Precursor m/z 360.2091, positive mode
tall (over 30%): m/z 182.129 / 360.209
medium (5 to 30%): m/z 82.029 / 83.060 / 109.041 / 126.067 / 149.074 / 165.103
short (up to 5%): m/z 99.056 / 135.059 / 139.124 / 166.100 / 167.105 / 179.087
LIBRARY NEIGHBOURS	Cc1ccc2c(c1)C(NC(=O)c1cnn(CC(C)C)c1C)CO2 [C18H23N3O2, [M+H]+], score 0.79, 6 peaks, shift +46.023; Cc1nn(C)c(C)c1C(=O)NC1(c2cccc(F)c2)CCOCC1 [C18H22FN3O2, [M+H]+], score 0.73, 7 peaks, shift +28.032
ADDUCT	[M+H]+
NEUTRAL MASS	359.2009
FORMULA	C20H26FN3O2
GROUPS	amide, benzene ring, pyrazole, aryl fluoride
SMILES	Cn1cc(C(=O)NC2(c3cccc(F)c3)CCOCC2)c(C(C)(C)C)n1
INSTRUMENT	Bruker timsTOF Pro 2
COLLISION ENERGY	20/40/60 eV combined
CCS	193.0
